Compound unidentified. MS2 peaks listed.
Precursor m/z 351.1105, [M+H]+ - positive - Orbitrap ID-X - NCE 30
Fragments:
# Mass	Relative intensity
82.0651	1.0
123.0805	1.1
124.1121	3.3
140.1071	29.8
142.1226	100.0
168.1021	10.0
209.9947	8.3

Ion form [M+H]+; neutral M computed as 351.1105 - 1.0073 = 350.1032.
We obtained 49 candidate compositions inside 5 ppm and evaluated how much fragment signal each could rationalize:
C16H19N2O5P +0.2 ppm, 100%
C17H19ClN2O4 -0.3 ppm, 100%
C15H15FN4O5 +1.6 ppm, 100%
C12H20Cl2N6O2 +2.1 ppm, 100%
C13H17F3N4O2S +2.3 ppm, 100%
Both C13H17F3N4O2S and C16H19N2O5P account for the product ions equally. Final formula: C13H17F3N4O2S (+2.3 ppm, RDBE 6).
With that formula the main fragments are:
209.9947 C5H3F3N3OS+, loss of C8H15NO
168.1021 C9H14NO2+, loss of C4H4F3N3S
142.1226 C8H16NO+, loss of C5H2F3N3OS
140.1071 C8H14NO+, loss of C5H4F3N3OS
124.1121 C8H14N+, loss of C5H4F3N3O2S
The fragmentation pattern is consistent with N(C(=O)N1CCCC1C1CCCO1)c1nnc(CC(F)(F)F)s1, formula C13H17F3N4O2S.
Stereoisomers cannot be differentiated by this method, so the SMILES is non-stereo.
